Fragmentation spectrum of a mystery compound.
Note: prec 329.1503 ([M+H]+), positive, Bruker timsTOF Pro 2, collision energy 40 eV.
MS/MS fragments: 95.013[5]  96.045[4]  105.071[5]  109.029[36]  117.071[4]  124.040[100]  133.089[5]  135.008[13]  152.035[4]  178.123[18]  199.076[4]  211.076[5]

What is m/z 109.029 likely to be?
C6H5O2+
Chemical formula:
C18H20N2O4
Substructures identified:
amide; benzene ring; morpholine; furan
Can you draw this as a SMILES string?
Cc1ccccc1C1CN(C(=O)c2ccoc2CC(N)=O)CCO1
Proper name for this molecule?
2-{3-[2-(2-methylphenyl)morpholine-4-carbonyl]furan-2-yl}acetamide
